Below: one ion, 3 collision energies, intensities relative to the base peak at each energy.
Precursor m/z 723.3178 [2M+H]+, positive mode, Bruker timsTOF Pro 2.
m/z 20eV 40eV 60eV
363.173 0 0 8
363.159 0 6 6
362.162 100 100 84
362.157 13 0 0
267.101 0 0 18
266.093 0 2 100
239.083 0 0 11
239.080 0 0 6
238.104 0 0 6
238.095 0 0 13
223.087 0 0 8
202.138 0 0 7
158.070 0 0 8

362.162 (C20H20N5O2+) rules the low-energy spectrum, and 266.093 (C15H12N3O2+) rules the high-energy one.
{"fragments": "362.162 C20H20N5O2+, 266.093 C15H12N3O2+", "formula": "C20H19N5O2", "smiles": "Cc1ncn(Cc2cccc(NC(=O)c3cc(-c4ccco4)[nH]n3)c2)c1C"}
